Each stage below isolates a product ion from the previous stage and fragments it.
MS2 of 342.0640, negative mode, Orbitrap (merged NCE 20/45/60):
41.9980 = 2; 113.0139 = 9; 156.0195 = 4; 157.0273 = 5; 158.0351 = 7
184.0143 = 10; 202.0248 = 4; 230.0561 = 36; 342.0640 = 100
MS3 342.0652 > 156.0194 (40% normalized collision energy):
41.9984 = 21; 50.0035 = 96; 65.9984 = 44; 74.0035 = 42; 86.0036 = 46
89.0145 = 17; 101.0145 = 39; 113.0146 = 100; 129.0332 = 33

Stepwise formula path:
C17H13ClN3O3- -(C9H11ClO2)-> C8H2N3O-
Q: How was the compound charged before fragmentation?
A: [M-H]-
Q: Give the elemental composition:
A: C17H14ClN3O3
Q: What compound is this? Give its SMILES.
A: CCOC(=O)c1cnn2ccc(NC(=O)c3ccccc3Cl)cc12
